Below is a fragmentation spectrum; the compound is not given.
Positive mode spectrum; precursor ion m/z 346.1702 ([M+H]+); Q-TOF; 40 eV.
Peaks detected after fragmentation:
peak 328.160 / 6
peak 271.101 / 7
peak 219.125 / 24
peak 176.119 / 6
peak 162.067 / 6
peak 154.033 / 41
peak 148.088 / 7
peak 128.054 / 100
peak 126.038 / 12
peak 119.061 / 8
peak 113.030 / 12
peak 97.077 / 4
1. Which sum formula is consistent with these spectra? C17H23N5OS
2. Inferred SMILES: CCc1nc(C)c(C(=O)Nc2ccc(N3CCN(C)CC3)cn2)s1
3. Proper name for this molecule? 2-ethyl-4-methyl-N-[5-(4-methylpiperazin-1-yl)pyridin-2-yl]-1,3-thiazole-5-carboxamide
